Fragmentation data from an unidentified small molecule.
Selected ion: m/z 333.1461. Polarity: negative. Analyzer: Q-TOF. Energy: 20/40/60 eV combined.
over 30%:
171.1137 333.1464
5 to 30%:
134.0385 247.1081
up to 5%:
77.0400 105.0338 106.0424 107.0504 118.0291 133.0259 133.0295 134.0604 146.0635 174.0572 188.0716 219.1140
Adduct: [M-H]-
Neutral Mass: 334.1529
Precursor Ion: C17H21N2O5-
Fragments: 247.1081 C13H15N2O3-; 171.1137 C8H15N2O2-; 134.0385 C8H6O2-; 133.0295 C8H5O2-; 105.0338 C7H5O-
Formula: C17H22N2O5
Rdbe: 8
Groups: carboxylic acid, amide, tertiary amine, benzene ring, piperazine
Smiles: CC(CC(=O)O)N1CCN(C(=O)Cc2ccc3c(c2)OCO3)CC1
